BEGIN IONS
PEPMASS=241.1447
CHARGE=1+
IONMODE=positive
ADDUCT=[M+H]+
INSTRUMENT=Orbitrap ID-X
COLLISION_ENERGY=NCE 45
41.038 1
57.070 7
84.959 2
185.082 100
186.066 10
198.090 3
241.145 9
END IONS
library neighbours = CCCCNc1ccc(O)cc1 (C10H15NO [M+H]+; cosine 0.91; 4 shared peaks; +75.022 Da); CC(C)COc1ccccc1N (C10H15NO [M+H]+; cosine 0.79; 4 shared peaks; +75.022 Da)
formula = C14H16N4
diagnostic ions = 57.070 = butyl cation
groups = benzene ring, pyridine, imidazole
name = Imiquimod
smiles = CC(C)Cn1cnc2c(N)nc3ccccc3c21
